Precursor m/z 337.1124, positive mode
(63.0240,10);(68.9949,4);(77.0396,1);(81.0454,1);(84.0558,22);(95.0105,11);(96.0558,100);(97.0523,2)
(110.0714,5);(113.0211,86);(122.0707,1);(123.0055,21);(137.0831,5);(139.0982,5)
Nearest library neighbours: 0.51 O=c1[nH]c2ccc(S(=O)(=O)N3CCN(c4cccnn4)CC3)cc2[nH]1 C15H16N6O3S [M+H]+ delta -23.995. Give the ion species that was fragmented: [M+H]+. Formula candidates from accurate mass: C12H15F3N4O4 (+1.7 ppm), C15H23ClFO3P (-1.8 ppm), C17H21ClN2OS (-3.5 ppm), C10H23ClF2N4S2 (+9.1 ppm); 83 CHNOPSFCl formulas within 10 ppm. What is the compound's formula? C12H15F3N4O4. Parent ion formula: C12H16F3N4O4+. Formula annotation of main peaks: 123.0055 C4H2F3O+, 113.0211 C3H4F3O+, 96.0558 C4H6N3+, 95.0105 C3H2F3+, 84.0558 C3H6N3+. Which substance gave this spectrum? 3-methyl-7-(4,4,4-trifluoro-3-methoxybutanoyl)-5H,6H,7H,8H-[1,2,4]triazolo[4,3-a]pyrazine-6-carboxylic acid. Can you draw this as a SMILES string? c1(C)nnc2n1CC(C(=O)O)N(C(=O)CC(OC)C(F)(F)F)C2. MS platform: Bruker timsTOF Pro 2. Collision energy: 60 eV. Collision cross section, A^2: 169.0.
